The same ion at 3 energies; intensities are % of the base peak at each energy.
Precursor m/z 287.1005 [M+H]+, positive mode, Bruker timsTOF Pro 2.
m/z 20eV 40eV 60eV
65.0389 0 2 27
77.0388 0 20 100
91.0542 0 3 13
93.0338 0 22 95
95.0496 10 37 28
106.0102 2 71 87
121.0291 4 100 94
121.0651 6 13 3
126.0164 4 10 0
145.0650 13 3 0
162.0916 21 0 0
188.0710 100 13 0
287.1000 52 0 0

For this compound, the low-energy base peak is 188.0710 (C11H10NO2+) and the high-energy base peak is 77.0388 (C6H5+).
{"formula": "C13H13F3N2O2", "name": "4-(3-cyanopropoxy)-N-(2,2,2-trifluoroethyl)benzamide", "smiles": "N#CCCCOc1ccc(C(=O)NCC(F)(F)F)cc1"}
